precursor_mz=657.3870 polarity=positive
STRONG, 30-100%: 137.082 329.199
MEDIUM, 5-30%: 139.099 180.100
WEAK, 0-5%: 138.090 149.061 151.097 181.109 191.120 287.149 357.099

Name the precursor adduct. [2M+H]+. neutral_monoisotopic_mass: 328.1899. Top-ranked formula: C18H24N4O2. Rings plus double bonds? 9. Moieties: amide, benzene ring. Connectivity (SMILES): n1nc2n(c1C)CCN(C(=O)COc1cc(C(C)C)ccc1C)C2. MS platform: Bruker timsTOF Pro 2. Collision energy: 60 eV. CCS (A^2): 254.8.
